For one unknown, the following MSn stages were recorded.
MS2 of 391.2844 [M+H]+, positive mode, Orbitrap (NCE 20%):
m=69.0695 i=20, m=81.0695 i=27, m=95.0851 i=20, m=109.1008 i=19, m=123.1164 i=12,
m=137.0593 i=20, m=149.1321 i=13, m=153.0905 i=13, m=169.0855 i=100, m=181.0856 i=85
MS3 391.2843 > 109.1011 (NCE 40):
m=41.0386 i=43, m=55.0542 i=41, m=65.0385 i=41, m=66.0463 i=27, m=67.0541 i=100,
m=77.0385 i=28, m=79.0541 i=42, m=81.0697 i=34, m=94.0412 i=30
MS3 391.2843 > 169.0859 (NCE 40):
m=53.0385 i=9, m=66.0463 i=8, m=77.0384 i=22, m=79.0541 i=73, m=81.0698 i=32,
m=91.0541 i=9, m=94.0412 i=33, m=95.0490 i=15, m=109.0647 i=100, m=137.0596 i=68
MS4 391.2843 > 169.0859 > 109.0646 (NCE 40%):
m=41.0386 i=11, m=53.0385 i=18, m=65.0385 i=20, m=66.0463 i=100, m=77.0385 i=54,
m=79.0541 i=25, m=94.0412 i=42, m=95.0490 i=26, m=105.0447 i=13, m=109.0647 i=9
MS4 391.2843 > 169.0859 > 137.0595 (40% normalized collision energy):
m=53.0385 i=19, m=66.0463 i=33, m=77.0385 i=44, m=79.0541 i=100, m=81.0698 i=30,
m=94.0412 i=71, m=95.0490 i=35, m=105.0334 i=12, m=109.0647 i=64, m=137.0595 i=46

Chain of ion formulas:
C24H39O4+ -(C16H26O4)-> C8H13+
C24H39O4+ -(C15H26O)-> C9H13O3+ -(C2H4O2)-> C7H9O+
C24H39O4+ -(C15H26O)-> C9H13O3+ -(CH4O)-> C8H9O2+
Which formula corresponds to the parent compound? C24H38O4. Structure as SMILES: COC1=C(OC)C(O)C(CC=C(C)CCC=C(C)CCC=C(C)C)C(C)C1=O. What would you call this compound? antroquinonol.
